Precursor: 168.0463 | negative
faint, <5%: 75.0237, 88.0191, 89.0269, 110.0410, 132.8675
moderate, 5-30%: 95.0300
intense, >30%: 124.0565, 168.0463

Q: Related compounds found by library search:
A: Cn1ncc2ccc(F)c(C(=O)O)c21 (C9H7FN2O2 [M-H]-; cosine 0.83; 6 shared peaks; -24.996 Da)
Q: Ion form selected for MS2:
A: [M-H]-
Q: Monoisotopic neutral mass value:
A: 169.0539
Q: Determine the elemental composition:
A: C8H8FNO2
Q: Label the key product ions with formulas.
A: 124.0565 C7H7FN-; 95.0300 C6H4F-; 75.0237 C6H3-
Q: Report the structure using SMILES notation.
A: O=C(O)CNc1cccc(F)c1
Q: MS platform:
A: Orbitrap ID-X, MSn scans merged into one pseudo-MS2
Q: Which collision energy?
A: NCE 20/30/40/60 merged
